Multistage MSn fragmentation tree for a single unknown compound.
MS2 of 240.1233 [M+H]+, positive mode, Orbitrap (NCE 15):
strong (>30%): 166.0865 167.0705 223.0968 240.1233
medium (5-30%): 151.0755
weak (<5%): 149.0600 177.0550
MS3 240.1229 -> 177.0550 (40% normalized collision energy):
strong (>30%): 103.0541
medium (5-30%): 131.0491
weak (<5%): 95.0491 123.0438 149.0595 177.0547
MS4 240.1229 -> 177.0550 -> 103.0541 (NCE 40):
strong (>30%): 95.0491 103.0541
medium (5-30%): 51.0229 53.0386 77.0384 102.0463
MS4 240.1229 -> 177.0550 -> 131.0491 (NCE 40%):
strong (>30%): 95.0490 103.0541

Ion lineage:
C12H18NO4+ -(C2H9NO)-> C10H9O3+ -(C2H2O3)-> C8H7+
C12H18NO4+ -(C2H9NO)-> C10H9O3+ -(CH2O2)-> C9H7O+
Write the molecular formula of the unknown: C12H17NO4. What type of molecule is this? Benzene and substituted derivatives / Phenethylamines. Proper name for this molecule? Methyldopate. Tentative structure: CCOC(=O)C(C)(N)Cc1ccc(O)c(O)c1.
